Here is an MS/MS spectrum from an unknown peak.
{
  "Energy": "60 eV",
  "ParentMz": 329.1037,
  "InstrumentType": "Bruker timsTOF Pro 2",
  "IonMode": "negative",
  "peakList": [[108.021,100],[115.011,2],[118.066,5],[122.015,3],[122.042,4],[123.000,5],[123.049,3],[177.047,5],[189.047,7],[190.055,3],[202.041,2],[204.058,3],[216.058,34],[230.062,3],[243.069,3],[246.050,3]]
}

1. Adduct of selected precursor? [M-H]-
2. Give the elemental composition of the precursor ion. C14H13F4N4O-
3. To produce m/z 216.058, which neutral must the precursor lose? C3H6F3N
4. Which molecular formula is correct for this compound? C14H14F4N4O
5. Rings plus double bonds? 8
6. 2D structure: c1nn(CC(F)(F)F)cc1NC(=O)c1ccc(N(C)C)c(F)c1
7. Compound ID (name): 4-(dimethylamino)-3-fluoro-N-[1-(2,2,2-trifluoroethyl)-1H-pyrazol-4-yl]benzamide
